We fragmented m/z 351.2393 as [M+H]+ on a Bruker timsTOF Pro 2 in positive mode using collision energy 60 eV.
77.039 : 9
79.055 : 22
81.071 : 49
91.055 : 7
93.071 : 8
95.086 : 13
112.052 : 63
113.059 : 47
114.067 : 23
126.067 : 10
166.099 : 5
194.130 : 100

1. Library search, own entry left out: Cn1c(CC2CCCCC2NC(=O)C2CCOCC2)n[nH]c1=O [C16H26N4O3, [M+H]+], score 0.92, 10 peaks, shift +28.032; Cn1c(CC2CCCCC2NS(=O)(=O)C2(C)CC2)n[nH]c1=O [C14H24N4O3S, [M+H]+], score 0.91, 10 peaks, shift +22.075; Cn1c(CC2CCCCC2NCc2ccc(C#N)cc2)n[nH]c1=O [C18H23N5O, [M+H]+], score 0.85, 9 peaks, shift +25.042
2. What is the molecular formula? C18H30N4O3
3. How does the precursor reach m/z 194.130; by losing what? C8H15NO2
4. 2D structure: Cn1c(CC2CCCCC2NC(=O)CCC2CCOCC2)n[nH]c1=O
